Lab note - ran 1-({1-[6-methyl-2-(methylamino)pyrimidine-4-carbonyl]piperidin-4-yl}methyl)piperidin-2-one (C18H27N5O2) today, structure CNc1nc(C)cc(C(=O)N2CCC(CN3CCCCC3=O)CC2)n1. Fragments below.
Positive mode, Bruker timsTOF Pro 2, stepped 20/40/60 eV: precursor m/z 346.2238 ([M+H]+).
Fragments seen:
MZ	Rel. Int.	annotation
81.045	0.10
84.081	0.14	C5H10N+
95.060	0.25	C5H7N2+
112.076	0.09	C6H10NO+
122.072	0.37	C6H8N3+
180.139	0.05	C11H18NO+
247.155	0.04	C13H19N4O+
346.224	1.00	C18H28N5O2+
